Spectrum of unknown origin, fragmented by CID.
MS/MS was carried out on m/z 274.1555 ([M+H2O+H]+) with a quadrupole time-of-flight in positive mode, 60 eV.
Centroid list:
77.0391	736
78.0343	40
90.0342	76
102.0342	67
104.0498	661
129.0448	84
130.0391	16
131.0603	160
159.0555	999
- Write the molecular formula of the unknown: C15H17N3O
- Please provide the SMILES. NC(=O)C1c2ccccc2CCN1Cc1cc[nH]c1
